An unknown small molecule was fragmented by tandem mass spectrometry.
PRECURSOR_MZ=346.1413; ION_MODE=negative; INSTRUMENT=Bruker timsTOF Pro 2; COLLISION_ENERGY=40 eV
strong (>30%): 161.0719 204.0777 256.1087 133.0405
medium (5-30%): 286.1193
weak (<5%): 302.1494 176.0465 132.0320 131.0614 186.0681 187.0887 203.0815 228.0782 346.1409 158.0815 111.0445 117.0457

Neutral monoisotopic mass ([M-H]-): 346.1413 + 1.0073 = 347.1486 Da
Taking C17H21N3O5 from the 61 candidates at 10 ppm (+1.3 ppm error, RDBE 9).
Working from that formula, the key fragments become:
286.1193 C15H16N3O3-, loss of acetic acid (C2H4O2)
256.1087 C14H14N3O2-, loss of C3H6O3
204.0777 C10H10N3O2-, loss of C7H10O3
161.0719 C9H9N2O-, loss of C8H11NO4
133.0405 C7H5N2O-, loss of C10H15NO4
Bond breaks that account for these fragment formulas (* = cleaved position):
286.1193 *C1(NC(=O)c2ccc3[nH]c(=O)n(CC)c3c2)CCOCC1
204.0777 *NC(=O)c1ccc2[nH]c(=O)n(CC)c2c1
161.0719 *c1ccc2[nH]c(=O)n(CC)c2c1
133.0405 *c1ccc2[nH]c(=O)n(*)c2c1
Output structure CCn1c(=O)[nH]c2ccc(C(=O)NC3(CC(=O)O)CCOCC3)cc21, formula C17H21N3O5.
